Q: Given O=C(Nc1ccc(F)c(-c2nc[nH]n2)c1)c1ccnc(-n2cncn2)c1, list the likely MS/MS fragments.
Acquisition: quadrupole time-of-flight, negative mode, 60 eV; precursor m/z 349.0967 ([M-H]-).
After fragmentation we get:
[mz:68.0261 int:100.0 "C2H2N3-"; mz:74.0043 int:2.7; mz:101.0145 int:18.8 "C6HN2-"; mz:120.0247 int:2.1 "C7H3FN-"; mz:128.0239 int:3.1 "C7H2N3-"; mz:133.0191 int:10.3; mz:140.0244 int:9.7 "C8H2N3-"; mz:145.0511 int:12.0 "C7H5N4-"; mz:155.0341 int:3.3 "C8H3N4-"; mz:156.0198 int:22.6 "C8H2N3O-"; mz:160.0306 int:35.2 "C8H3FN3-"; mz:161.0153 int:2.5; mz:174.0232 int:17.3; mz:175.0318 int:9.4; mz:183.0308 int:7.1 "C9H3N4O-"; mz:203.0374 int:95.6 "C9H4FN4O-"; mz:246.0835 int:2.2]
CCS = 182.0
